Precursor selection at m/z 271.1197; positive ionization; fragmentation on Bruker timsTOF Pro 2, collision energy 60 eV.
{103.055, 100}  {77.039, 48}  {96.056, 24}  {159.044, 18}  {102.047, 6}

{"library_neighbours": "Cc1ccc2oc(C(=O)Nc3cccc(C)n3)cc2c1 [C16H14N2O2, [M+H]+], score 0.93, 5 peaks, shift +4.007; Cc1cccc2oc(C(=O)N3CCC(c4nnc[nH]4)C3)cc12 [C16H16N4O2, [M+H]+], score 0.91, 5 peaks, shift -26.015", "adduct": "[M+H]+", "formula": "C14H14N4O2", "fragments": "103.055 C8H7+; 96.056 C4H6N3+; 77.039 C6H5+", "diagnostic_ions": "77.039 = phenyl", "rdbe": "10", "smiles": "c1cc(C)cc2cc(C(=O)NCCc3nnc[nH]3)oc12"}
